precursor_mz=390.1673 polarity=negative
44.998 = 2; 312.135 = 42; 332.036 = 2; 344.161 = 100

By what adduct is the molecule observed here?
[M+HCOO]-
neutral_monoisotopic_mass:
345.1689
Which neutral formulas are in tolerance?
C18H23N3O4 (+0.7 ppm), C11H29ClN5O3P (-1.6 ppm), C19H19N7 (-3.2 ppm), C15H30ClF2NOS (-4.0 ppm); 24 CHNOPSFCl formulas within 5 ppm
Neutral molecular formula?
C18H23N3O4
Which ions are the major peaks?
344.161 C18H22N3O4-; 312.135 C17H18N3O3-
Proposed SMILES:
CCC(CC)n1nccc1C(=O)NC(C(=O)OC)c1cccc(O)c1
Which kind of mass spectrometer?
Orbitrap ID-X
Collision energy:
NCE 20
